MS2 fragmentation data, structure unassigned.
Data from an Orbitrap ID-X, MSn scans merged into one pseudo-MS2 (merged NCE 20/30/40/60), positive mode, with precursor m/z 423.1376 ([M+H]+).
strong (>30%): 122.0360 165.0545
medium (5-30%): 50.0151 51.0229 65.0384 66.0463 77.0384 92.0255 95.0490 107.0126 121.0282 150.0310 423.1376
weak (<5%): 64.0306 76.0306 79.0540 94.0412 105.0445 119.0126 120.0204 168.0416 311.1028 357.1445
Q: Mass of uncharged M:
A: 422.1300
Q: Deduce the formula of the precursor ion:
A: C23H23N2O4S+
Q: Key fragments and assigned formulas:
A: 311.1028 C17H15N2O4+; 165.0545 C9H9O3+; 150.0310 C8H6O3+; 122.0360 C7H6O2+; 121.0282 C7H5O2+; 95.0490 C6H7O+; 92.0255 C6H4O+; 77.0384 C6H5+
Q: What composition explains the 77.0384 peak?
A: C6H5+
Q: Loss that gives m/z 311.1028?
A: C6H8S
Q: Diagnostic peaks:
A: 77.0384 = phenyl
Q: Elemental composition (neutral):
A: C23H22N2O4S
Q: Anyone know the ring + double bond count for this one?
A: 14
Q: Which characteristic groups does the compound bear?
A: amide, methoxy, benzene ring, thiophene
Q: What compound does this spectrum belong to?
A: 2,3-dimethoxy-N-[1-(thiophene-2-carbonyl)-1,2,3,4-tetrahydroquinolin-7-yl]benzamide
Q: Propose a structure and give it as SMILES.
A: COc1cccc(C(=O)Nc2ccc3c(c2)N(C(=O)c2cccs2)CCC3)c1OC
